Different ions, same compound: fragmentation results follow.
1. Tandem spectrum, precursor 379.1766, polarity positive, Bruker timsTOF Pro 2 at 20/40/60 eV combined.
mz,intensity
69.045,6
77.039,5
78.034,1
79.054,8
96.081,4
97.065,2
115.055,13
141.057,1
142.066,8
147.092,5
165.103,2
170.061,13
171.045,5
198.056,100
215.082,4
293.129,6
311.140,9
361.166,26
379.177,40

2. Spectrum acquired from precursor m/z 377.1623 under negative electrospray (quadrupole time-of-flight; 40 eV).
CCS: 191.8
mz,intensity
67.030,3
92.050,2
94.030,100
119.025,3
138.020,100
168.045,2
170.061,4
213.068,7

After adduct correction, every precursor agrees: 378.1693 from 379.1766 as [M+H]+, 378.1696 from 377.1623 as [M-H]-.
Question: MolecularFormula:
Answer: C21H22N4O3
Question: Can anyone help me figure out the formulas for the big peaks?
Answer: from the [M-H]- precursor, 213.068 C12H9N2O2-, 170.061 C11H8NO-, 94.030 C5H4NO-, 67.030 C3H3N2-
Question: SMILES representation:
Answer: O=C(NC1CC(Cn2cccn2)CC1O)c1ccncc1Oc1ccccc1
